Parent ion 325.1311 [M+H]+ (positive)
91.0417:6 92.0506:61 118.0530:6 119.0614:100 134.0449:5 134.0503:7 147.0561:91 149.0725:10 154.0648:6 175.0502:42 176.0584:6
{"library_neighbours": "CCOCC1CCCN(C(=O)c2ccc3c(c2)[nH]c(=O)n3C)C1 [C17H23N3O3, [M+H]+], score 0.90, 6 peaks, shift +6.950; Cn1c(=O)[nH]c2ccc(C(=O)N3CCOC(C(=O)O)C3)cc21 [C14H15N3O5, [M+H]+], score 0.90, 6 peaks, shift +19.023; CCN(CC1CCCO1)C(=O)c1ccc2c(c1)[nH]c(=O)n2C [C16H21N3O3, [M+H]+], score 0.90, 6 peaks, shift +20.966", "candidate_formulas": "C10H16N10OS (+2.8 ppm), C10H21F4N2O3P (+3.8 ppm), C17H16N4O3 (+4.9 ppm); 48 CHNOPSFCl formulas within 10 ppm", "formula": "C17H16N4O3", "fragments": "147.0561 C8H7N2O+, 119.0614 C7H7N2+, 92.0506 C6H6N+", "smiles": "CC(=O)Nc1cccc(NC(=O)c2ccc3c(c2)[nH]c(=O)n3C)c1", "instrument": "Bruker timsTOF Pro 2", "collision_energy": "60 eV", "ccs": "146.0"}
